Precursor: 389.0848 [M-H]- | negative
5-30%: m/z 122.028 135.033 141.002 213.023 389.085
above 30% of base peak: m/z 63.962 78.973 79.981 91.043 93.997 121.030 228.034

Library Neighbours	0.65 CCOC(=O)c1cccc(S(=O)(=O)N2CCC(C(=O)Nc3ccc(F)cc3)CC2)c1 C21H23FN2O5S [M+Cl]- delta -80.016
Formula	C15H22N2O6S2
Fragments	228.034 C9H10NO4S-; 213.023 C9H9O4S-; 141.002 C6H5O2S-; 121.030 C7H5O2-; 93.997 CH4NO2S-; 79.981 H2NO2S-; 78.973 HNO2S-; 63.962 O2S-
Groups	ester; sulfonamide; benzene ring; piperidine
Smiles	CCOC(=O)c1cccc(S(=O)(=O)N2CCCC(NS(C)(=O)=O)C2)c1
Instrument	Orbitrap ID-X, MSn scans merged into one pseudo-MS2
Collision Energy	stepped or merged NCE 20/30/40/45/60
